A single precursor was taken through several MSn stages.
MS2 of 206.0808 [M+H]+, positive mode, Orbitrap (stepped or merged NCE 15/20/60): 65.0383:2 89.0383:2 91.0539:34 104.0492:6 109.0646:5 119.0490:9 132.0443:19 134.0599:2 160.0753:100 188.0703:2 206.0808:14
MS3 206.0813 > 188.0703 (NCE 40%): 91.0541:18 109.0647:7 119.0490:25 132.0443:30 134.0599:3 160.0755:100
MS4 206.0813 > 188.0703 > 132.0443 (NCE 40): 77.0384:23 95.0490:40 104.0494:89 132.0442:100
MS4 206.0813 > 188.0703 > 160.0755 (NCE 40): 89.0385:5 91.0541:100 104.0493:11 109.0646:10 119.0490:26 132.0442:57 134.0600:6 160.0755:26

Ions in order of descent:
C11H12NO3+ -(H2O)-> C11H10NO2+ -(C3H4O)-> C8H6NO+
C11H12NO3+ -(H2O)-> C11H10NO2+ -(CO)-> C10H10NO+
FORMULA	C11H11NO3
SMILES	C1(=O)c2ccccc2CN1C(C)C(=O)O
